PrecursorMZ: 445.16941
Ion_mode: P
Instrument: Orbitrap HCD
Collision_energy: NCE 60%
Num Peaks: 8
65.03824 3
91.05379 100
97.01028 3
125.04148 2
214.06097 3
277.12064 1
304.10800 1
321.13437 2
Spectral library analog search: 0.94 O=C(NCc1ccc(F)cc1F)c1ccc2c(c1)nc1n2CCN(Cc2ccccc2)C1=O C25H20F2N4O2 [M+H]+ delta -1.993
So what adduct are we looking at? [M+H]+
What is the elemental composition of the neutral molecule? C25H24N4O2S
Structure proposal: CCC(NC(=O)c1ccc2c(c1)nc1n2CCN(Cc2ccccc2)C1=O)c1cccs1
Identify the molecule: 2-benzyl-1-oxo-N-[1-(2-thienyl)propyl]-1,2,3,4-tetrahydropyrazino[1,2-a]benzimidazole-8-carboxamide
